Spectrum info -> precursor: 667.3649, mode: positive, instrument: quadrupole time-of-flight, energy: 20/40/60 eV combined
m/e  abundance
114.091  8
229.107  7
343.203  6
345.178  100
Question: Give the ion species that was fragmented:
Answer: [2M+Na]+
Question: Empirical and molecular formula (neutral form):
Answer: C15H25F3N2O2
Question: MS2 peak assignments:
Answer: 114.091 C6H12NO+
Question: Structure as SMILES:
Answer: C(F)(F)(F)C1CCCC(NC(=O)NC(C)C2CCOCC2)C1
